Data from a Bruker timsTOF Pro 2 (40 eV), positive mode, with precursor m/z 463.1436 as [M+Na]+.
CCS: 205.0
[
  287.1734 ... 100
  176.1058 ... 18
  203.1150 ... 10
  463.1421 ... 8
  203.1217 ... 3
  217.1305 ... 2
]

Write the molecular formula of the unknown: C21H29ClN2O4S. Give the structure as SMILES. CC(C)C(=O)N1CCC(NC(=O)C2(S(=O)(=O)c3ccc(Cl)cc3)CCCC2)CC1.
